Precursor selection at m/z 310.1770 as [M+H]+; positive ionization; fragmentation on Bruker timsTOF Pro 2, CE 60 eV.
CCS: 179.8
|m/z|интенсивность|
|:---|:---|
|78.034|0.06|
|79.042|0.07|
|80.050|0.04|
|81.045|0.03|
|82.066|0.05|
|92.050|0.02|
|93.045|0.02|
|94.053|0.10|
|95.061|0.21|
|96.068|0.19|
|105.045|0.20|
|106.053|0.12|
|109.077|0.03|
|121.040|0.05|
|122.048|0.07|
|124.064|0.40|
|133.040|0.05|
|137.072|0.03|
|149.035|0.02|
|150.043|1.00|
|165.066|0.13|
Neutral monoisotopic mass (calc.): 309.1689
Assign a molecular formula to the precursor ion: C15H24N3O4+
Fragment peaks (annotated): 165.066 C8H9N2O2+, 150.043 C7H6N2O2+, 124.064 C6H8N2O+, 106.053 C6H6N2+, 105.045 C6H5N2+, 96.068 C5H8N2+, 95.061 C5H7N2+, 94.053 C5H6N2+
Looking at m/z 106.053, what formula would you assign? C6H6N2+
What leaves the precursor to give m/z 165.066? C7H15NO2
Based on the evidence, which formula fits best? C15H23N3O4
Rings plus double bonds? 6
Can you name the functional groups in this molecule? alcohol, methoxy, urea, pyridine
Can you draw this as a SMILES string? CCOC1CC(O)(CNC(=O)Nc2cc(C)cnc2OC)C1
